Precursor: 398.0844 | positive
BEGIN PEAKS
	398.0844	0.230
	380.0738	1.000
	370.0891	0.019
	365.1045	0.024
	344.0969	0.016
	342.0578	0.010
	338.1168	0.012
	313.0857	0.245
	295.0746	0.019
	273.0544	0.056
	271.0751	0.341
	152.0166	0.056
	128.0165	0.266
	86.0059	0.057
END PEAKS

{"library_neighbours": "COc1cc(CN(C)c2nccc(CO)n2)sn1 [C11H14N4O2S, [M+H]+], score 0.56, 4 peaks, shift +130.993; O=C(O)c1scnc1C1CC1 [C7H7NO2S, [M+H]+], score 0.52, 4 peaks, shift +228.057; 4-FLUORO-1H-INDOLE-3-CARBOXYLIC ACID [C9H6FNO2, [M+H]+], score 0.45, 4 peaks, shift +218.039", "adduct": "[M+H]+", "neutral_mass": "397.0764", "candidate_formulas": "C16H16F5NO3S (0.0 ppm), C11H22F2NO8PS (-0.1 ppm), C19H16ClN5OS (+1.8 ppm), C13H17F6NO4S (-2.8 ppm), C13H24Cl2F2NO4P (-4.2 ppm); 91 CHNOPSFCl formulas within 5 ppm", "formula": "C19H16ClN5OS", "rdbe": "14", "smiles": "CC(O)(C#Cc1ccc2c(c1)N(c1nc(N)ncc1Cl)CC2)c1nccs1", "instrument": "Orbitrap ID-X", "collision_energy": "NCE 20"}
